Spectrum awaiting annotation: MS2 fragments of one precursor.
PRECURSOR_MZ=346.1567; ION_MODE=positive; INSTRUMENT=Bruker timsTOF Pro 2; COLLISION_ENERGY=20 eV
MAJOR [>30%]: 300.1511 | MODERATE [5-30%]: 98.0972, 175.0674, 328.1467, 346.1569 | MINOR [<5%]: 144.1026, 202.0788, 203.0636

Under [M+H]+, neutral M equals 346.1567 - 1.0073 = 345.1494 Da.
Taking C18H20FN3O3 from the 59 candidates at 10 ppm (+1.6 ppm error, RDBE 10).
Fragment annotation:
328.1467 C18H19FN3O2+, loss of water (H2O)
300.1511 C17H19FN3O+, loss of formic acid (or H2O + CO) (CH2O2)
203.0636 C11H8FN2O+, loss of C7H13NO2
175.0674 C10H8FN2+, loss of C8H13NO3
144.1026 C7H14NO2+, loss of C11H7FN2O
98.0972 C6H12N+, loss of C12H9FN2O3
Everything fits 1-{2-[1-(4-fluorophenyl)-1H-pyrazol-3-yl]acetamido}cyclohexane-1-carboxylic acid, C18H20FN3O3, SMILES O=C(Cc1ccn(-c2ccc(F)cc2)n1)NC1(C(=O)O)CCCCC1.
